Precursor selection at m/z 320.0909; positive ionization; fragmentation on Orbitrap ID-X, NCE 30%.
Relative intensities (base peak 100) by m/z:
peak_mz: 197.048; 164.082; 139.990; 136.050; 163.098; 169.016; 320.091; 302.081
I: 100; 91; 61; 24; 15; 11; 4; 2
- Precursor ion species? [M+H]+
- Annotated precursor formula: C14H15ClN5O2+
- What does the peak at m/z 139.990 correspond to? C6H3ClNO+
- What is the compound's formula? C14H14ClN5O2
- What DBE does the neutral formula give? 10
- Canonical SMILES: O=C(NCCCNC(=O)c1cccnc1Cl)c1cnccn1
- Common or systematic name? N-[3-[(2-chloropyridine-3-carbonyl)amino]propyl]pyrazine-2-carboxamide
